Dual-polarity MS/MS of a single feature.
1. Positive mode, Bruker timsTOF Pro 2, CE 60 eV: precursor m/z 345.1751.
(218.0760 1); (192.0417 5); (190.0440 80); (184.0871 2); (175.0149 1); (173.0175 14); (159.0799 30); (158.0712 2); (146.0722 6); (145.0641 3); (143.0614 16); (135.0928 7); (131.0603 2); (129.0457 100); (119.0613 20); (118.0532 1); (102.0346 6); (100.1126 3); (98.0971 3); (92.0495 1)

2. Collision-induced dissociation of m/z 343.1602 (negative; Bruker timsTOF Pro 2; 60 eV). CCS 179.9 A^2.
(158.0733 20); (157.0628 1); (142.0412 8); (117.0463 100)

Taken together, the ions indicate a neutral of 344.1678 from 345.1751 as [M+H]+, 344.1675 from 343.1602 as [M-H]-.
Question: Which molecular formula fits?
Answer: C18H24N4OS
Question: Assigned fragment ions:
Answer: from the [M+H]+ precursor, 190.0440 C9H8N3S+, 173.0175 C9H5N2S+, 146.0722 C8H8N3+, 143.0614 C9H7N2+, 129.0457 C8H5N2+
Question: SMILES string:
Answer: c12ccccc1c(N)nc(CSC(C)C(=O)N1CCC(C)CC1)n2
